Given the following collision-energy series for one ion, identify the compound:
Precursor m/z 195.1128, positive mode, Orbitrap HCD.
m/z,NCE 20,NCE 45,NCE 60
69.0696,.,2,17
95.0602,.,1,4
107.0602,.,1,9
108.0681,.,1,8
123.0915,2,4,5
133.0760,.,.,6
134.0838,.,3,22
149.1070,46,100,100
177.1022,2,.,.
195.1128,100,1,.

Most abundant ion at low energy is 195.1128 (C10H15N2O2+); at high energy it is 149.1070 (C9H13N2+).
Ion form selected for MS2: [M+H]+. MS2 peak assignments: 149.1070 C9H13N2+, 134.0838 C8H10N2+, 69.0696 C5H9+. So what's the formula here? C10H14N2O2. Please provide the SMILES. CC1CCCn2c(CC(=O)O)cnc21.
